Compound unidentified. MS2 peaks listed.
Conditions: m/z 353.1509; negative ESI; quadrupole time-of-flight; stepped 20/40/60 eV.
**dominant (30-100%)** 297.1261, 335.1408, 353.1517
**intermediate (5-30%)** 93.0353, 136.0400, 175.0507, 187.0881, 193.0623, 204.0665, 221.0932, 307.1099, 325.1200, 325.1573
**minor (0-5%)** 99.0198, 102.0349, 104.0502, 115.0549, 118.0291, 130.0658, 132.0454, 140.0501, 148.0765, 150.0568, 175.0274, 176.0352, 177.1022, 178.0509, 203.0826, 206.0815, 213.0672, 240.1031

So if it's [M-H]-, the molecule itself is 353.1509 + 1.0073 = 354.1582 Da.
The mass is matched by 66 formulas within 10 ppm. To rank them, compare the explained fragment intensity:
C20H22N2O4 +0.6 ppm, 100%
C13H22N8O2S -1.3 ppm, 100%
C14H23N6O3P +3.5 ppm, 100%
C13H19FN8O3 +5.0 ppm, 100%
C17H23FN2O5 -2.6 ppm, 98%
Rather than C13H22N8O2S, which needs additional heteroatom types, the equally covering C20H22N2O4 is selected (+0.6 ppm, RDBE 11).
Main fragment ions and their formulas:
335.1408 C20H19N2O3-, loss of water (H2O)
325.1573 C19H21N2O3-, loss of carbon monoxide (CO)
325.1200 C18H17N2O4-, loss of ethylene (C2H4)
307.1099 C18H15N2O3-, loss of ethanol (C2H6O)
297.1261 C17H17N2O3-, loss of C3H4O
193.0623 C9H9N2O3-, loss of C11H12O
93.0353 C6H5O-, loss of C14H16N2O3
Here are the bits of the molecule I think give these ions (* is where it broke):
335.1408 *C1Cc2ccccc2C1NC(=O)CNC(=O)c1ccccc1OCC
325.1573 *Cc1ccccc1C(*)NC(=O)CNC(=O)c1ccccc1OCC
325.1200 *Oc1ccccc1C(=O)NCC(=O)NC1c2ccccc2CC1O
307.1099 *c1ccccc1C(=O)NCC(=O)NC1c2ccccc2CC1O
Structure: CCOc1ccccc1C(=O)NCC(=O)NC1c2ccccc2CC1O (C20H22N2O4).
